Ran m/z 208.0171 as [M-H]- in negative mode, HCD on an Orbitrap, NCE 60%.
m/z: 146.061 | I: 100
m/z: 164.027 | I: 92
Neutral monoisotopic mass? 209.0244
Formula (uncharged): C10H8ClNO2
Natural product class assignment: Alkaloids / Tryptophan alkaloids / Simple indole alkaloids
What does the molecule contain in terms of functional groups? carboxylic acid; benzene ring; indole; aryl chloride
Best-matching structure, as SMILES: O=C(O)Cc1c[nH]c2cccc(Cl)c12
Compound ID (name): 4-Chloroindole-3-acetic acid
Which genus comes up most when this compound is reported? Vicia
